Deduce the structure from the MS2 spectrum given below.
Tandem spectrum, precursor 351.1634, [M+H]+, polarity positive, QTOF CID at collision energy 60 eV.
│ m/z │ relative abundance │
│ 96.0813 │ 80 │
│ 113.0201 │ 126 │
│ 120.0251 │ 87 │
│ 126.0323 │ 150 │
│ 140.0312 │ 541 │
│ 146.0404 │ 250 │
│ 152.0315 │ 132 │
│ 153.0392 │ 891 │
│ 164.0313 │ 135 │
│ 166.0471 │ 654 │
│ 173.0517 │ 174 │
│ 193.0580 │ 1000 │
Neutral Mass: 350.1554
Precursor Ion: C17H21F2N4O2+
Fragments: 193.0580 C10H7F2N2+; 164.0313 C9H4F2N+; 146.0404 C9H5FN+
Formula: C17H20F2N4O2
Rdbe: 9
Groups: amide, alcohol, tertiary amine, benzene ring, piperidine, pyrazole, aryl fluoride
Smiles: NC(=O)CC1(O)CCCN(Cc2ccn(-c3ccc(F)cc3F)n2)C1
